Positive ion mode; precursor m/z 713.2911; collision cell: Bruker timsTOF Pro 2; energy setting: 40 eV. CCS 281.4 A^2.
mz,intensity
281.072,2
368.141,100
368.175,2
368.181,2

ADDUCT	[2M+Na]+
NEUTRAL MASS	345.1511
FORMULA	C18H23N3O2S
